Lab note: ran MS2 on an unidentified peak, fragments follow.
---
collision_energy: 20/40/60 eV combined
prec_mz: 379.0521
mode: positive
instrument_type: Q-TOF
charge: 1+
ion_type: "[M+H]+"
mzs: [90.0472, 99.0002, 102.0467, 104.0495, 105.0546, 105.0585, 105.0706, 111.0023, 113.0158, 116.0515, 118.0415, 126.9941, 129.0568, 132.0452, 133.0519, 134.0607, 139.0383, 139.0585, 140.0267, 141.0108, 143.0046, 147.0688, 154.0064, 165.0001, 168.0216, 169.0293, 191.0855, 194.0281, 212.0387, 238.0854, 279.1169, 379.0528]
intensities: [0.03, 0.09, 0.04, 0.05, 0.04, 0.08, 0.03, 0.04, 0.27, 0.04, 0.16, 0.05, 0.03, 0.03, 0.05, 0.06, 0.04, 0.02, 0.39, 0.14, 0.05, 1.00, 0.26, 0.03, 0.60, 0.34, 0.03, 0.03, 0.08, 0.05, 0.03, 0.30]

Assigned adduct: [M+H]+. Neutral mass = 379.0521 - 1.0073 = 378.0448 Da.
Entry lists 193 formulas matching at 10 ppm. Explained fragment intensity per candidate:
C10H15ClN8O2S2 +0.1 ppm, 100%
C17H13Cl2FN4O -0.6 ppm, 99%
C17H15ClN2O4S +1.9 ppm, 100%
C15H14N4O4S2 -2.2 ppm, 99%
Fragment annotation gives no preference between C17H15ClN2O4S and C10H15ClN8O2S2; C17H15ClN2O4S is the formula (+1.9 ppm, RDBE 11).
Key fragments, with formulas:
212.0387 C9H10NO3S+, loss of C8H6ClNO
168.0216 C8H7ClNO+, loss of C9H9NO3S
154.0064 C7H5ClNO+, loss of C10H11NO3S
141.0108 C7H6ClO+, loss of C10H10N2O3S
140.0267 C7H7ClN+, loss of C10H9NO4S
113.0158 C6H6Cl+, loss of C11H10N2O4S
99.0002 C5H4Cl+, loss of C12H12N2O4S
Identified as O=C1NCCc2ccc(S(=O)(=O)N3CCOc4ccc(Cl)cc43)cc21 (molecular formula C17H15ClN2O4S).
